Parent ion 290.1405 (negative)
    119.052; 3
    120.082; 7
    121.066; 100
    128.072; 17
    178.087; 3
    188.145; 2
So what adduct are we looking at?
[M-H]-
What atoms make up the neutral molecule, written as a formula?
C16H21NO4
Major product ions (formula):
128.072 C6H10NO2-; 121.066 C8H9O-; 120.082 C8H10N-; 119.052 C8H7O-
Loss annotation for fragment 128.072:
C10H10O2
Compound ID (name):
1-[2-(3,4-dimethylphenoxy)acetyl]piperidine-3-carboxylic acid
Tentative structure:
Cc1ccc(OCC(=O)N2CCCC(C(=O)O)C2)cc1C
Instrument:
Bruker timsTOF Pro 2
CE:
40 eV
Collision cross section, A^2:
171.8
